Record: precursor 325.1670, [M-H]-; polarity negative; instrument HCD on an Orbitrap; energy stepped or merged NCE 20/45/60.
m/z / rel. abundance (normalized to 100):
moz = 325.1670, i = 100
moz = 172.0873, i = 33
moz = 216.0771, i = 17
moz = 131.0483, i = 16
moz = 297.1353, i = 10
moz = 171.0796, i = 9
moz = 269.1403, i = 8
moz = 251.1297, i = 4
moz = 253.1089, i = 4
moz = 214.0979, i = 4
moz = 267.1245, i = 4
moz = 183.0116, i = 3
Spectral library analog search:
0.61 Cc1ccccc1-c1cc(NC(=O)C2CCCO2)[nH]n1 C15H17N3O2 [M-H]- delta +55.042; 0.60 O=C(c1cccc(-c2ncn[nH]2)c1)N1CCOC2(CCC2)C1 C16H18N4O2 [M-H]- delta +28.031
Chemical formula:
C18H22N4O2
Calc. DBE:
10
Structure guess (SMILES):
O=C(c1ccnc2nc(CC3CC3)[nH]c12)N1CCOCC12CCC2
